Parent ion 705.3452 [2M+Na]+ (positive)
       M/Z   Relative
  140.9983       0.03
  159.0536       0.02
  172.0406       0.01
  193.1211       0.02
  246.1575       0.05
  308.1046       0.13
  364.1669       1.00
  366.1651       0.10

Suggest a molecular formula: C16H27N3O3S. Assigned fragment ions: 246.1575 C12H21N3NaO+; 140.9983 C4H6NaO2S+. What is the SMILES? C1CC(N(C)C(=O)c2cc(C(C)C)n(C(C)(C)C)n2)CS1(=O)=O. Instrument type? Bruker timsTOF Pro 2. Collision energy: 60 eV. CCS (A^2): 267.6.
